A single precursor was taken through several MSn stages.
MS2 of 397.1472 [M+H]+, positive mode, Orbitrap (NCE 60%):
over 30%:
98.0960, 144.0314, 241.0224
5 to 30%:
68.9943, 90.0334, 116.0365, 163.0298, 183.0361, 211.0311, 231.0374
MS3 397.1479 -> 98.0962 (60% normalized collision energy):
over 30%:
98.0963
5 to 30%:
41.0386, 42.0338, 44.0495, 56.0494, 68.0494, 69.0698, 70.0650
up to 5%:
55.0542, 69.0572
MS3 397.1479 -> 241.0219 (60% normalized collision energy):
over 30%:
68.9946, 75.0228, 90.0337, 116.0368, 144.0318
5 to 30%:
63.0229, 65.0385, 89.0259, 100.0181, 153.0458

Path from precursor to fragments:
C18H20F3N4O3+ -(C12H8F3N3O3)-> C6H12N+
C18H20F3N4O3+ -(C8H16N2O)-> C10H4F3N2O2+
{"formula": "C18H19F3N4O3", "smiles": "C(NC(C)=O)C1CCN(C(=O)c2ccc(-c3noc(C(F)(F)F)n3)cc2)CC1"}
